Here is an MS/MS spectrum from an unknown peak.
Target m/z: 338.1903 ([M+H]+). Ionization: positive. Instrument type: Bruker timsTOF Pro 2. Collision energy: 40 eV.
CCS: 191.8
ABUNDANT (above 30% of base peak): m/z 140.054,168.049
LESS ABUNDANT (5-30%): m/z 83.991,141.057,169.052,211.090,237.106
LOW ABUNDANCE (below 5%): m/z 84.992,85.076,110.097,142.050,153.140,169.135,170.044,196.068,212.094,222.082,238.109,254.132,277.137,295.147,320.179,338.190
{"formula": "C17H27N3O2S", "smiles": "C1(O)CCCC1N1CCN(C(=O)c2cnc(C(C)(C)C)s2)CC1", "name": "2-[4-(2-tert-butyl-1,3-thiazole-5-carbonyl)piperazin-1-yl]cyclopentan-1-ol"}
